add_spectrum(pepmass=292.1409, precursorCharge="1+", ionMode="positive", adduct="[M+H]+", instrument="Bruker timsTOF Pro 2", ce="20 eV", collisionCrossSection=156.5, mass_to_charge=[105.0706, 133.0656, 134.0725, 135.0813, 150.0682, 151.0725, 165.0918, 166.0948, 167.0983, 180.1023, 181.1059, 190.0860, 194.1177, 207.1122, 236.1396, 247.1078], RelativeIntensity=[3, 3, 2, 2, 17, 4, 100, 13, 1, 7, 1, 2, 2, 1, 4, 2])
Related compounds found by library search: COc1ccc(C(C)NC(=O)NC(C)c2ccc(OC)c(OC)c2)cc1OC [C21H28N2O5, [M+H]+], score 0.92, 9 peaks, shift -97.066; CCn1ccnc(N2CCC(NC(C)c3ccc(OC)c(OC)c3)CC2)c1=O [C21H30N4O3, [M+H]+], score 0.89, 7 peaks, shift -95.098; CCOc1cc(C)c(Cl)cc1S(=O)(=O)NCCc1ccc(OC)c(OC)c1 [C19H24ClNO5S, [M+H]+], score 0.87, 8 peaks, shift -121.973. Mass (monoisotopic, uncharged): 291.1331. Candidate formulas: C13H17N5O3 (+1.7 ppm), C10H18FN5O4 (-2.3 ppm), C11H22N3O4P (-4.0 ppm), C8H18ClN9O (+4.6 ppm), C12H21NO7 (+6.3 ppm); 17 CHNOPSFCl formulas within 10 ppm. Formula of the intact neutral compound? C13H17N5O3. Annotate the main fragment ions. 180.1023 C10H14NO2+, 165.0918 C10H13O2+, 133.0656 C9H9O+. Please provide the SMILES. COc1ccc(CCNC(=O)Cn2cnnn2)cc1OC. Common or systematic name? N-[2-(3,4-dimethoxyphenyl)ethyl]-2-(1H-1,2,3,4-tetrazol-1-yl)acetamide.
